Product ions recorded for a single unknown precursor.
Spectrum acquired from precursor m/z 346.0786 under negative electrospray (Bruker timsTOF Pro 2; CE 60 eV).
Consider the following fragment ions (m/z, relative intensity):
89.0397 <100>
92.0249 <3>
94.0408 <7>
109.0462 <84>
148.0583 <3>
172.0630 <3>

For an [M-H]- ion, the uncharged species has mass 346.0786 + 1.0073 = 347.0859 Da.
Taking C15H14FN5O2S from the 85 candidates at 10 ppm (+1.9 ppm error, RDBE 11).
Identify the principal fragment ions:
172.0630 C8H6N5-, loss of C7H7FO2S
109.0462 C7H6F-, loss of C8H7N5O2S
94.0408 C4H4N3-, loss of C11H9FN2O2S
92.0249 C4H2N3-, loss of C11H11FN2O2S
89.0397 C7H5-, loss of C8H8FN5O2S
Pieces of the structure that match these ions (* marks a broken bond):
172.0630 *Nc1cc(C)nn1-c1ncccn1
109.0462 *c1c(C)cccc1F
94.0408 *Nc1cc(C)nn1*
92.0249 *Nc1cc(C)nn1*
This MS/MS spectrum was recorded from Cc1cc(NS(=O)(=O)c2c(C)cccc2F)n(-c2ncccn2)n1, which has the formula C15H14FN5O2S.
